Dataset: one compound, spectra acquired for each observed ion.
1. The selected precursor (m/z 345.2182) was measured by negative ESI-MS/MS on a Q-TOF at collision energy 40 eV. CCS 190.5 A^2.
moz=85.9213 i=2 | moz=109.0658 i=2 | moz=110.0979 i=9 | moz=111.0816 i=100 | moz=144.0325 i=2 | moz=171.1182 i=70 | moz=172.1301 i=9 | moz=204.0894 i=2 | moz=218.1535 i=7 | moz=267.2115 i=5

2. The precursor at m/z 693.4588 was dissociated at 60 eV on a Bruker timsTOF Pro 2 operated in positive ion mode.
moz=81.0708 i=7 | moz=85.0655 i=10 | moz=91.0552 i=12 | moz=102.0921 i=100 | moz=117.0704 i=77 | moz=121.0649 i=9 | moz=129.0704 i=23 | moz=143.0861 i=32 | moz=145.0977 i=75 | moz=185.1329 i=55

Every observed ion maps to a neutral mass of 346.2255 from 345.2182 as [M-H]-; 346.2258 from 693.4588 as [2M+H]+.
1. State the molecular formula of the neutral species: C20H30N2O3
2. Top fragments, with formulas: from the [2M+H]+ precursor, 185.1329 C14H17+, 145.0977 C6H13N2O2+, 143.0861 C11H11+, 117.0704 C9H9+, 102.0921 C5H12NO+
3. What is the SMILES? O=C(NC1CCOCC1)NC(c1ccccc1)C1(CO)CCCCC1
4. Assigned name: 1-{[1-(hydroxymethyl)cyclohexyl](phenyl)methyl}-3-(oxan-4-yl)urea
